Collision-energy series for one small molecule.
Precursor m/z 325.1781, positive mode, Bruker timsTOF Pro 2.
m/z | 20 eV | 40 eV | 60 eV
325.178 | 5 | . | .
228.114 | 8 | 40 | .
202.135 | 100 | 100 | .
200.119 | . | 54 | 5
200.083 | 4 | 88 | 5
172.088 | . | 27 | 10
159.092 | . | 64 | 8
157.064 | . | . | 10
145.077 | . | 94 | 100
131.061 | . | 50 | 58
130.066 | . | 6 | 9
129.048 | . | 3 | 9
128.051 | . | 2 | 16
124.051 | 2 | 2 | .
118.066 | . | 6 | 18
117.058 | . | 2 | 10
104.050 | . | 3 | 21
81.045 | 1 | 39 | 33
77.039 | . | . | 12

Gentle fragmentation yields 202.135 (C12H16N3+) as the main ion, while stronger fragmentation makes 145.077 (C9H9N2+) the main ion.
Question: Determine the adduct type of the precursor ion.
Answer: [M+H]+
Question: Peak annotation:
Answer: 228.114 C13H14N3O+; 202.135 C12H16N3+; 200.119 C12H14N3+; 200.083 C11H10N3O+; 172.088 C10H10N3+; 159.092 C10H11N2+; 145.077 C9H9N2+; 131.061 C8H7N2+
Question: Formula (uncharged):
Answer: C17H20N6O
Question: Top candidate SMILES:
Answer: N#Cc1ccccc1N1CCCN(C(=O)NCc2cc[nH]n2)CC1
Question: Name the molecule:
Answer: 4-(2-cyanophenyl)-N-[(1H-pyrazol-3-yl)methyl]-1,4-diazepane-1-carboxamide
